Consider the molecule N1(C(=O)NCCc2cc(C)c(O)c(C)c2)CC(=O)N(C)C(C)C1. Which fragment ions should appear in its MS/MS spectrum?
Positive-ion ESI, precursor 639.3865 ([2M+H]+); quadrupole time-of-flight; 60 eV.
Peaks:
```text
72.080 = 8 C4H10N+
101.107 = 57 C5H13N2+
127.087 = 56 C6H11N2O+
129.103 = 100 C6H13N2O+
149.097 = 100 C10H13O+
```
